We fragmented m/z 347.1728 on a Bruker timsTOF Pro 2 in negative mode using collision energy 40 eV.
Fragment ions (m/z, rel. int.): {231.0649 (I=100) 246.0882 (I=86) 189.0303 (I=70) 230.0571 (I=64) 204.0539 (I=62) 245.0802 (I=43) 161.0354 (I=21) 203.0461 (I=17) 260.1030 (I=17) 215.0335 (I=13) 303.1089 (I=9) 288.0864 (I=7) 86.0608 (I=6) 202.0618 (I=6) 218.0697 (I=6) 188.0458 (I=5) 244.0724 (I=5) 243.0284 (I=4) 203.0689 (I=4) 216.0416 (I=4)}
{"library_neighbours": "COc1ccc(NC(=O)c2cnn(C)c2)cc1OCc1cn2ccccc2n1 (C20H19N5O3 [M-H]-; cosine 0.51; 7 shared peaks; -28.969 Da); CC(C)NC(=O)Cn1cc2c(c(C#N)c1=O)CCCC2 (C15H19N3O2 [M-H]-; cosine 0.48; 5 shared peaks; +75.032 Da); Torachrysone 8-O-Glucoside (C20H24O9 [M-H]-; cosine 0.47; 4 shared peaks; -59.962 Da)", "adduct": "[M-H]-", "neutral_mass": "348.1798", "formula": "C17H24N4O4", "precursor_ion": "C17H23N4O4-", "smiles": "CCNC(=O)CN(CC)Cc1nc2cc(OC)c(OC)cc2c(=O)[nH]1"}
